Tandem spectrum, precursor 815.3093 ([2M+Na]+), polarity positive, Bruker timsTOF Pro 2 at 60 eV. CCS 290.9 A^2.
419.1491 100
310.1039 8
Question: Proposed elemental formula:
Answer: C21H21FN4O3
Question: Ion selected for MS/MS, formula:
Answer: C42H42F2N8NaO6+
